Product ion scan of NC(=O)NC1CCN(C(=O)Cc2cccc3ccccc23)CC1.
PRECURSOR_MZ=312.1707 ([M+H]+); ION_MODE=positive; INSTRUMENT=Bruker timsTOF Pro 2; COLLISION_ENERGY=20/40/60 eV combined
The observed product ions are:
	84.0821  14.5 C5H10N+
	101.1084  8.5 C5H13N2+
	115.0553  16.7
	127.0874  18.0 C6H11N2O+
	141.0709  100.0 C11H9+
	144.1139  5.9 C6H14N3O+
	269.1654  3.9 C17H21N2O+
	295.1448  82.2 C18H19N2O2+
	312.1711  16.2 C18H22N3O2+
